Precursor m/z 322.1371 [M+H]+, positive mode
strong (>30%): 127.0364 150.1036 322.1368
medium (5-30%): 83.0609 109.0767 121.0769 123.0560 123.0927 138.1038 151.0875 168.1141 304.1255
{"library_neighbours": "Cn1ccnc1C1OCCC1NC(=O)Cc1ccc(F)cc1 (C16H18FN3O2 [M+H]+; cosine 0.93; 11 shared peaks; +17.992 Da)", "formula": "C16H17F2N3O2", "fragments": "304.1255 C16H16F2N3O+, 127.0364 C7H5F2+, 83.0609 C4H7N2+", "neutral_losses": "H2O (water) to 304.1255", "rdbe": "9", "groups": "amide; benzene ring; imidazole; aryl fluoride", "smiles": "Cn1ccnc1C1OCCC1NC(=O)Cc1ccc(F)c(F)c1", "name": "2-(3,4-difluorophenyl)-N-[(2S,3S)-2-(1-methyl-1H-imidazol-2-yl)oxolan-3-yl]acetamide", "instrument": "Bruker timsTOF Pro 2", "collision_energy": "20/40/60 eV combined", "ccs": "172.4"}
